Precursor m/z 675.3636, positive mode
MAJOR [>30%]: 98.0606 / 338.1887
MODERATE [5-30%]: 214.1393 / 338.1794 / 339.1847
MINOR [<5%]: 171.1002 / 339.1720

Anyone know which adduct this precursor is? [2M+H]+. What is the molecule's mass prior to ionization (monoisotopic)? 337.1790. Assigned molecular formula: C20H23N3O2. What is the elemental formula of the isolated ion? C40H47N6O4+. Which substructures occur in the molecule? amide, lactam, benzene ring, pyridine, piperidine. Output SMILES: CN1C(=O)CCC1C(=O)N1CCC(c2cccc3cnccc23)CC1. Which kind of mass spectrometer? Bruker timsTOF Pro 2. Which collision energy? 60 eV. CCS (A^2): 269.2.
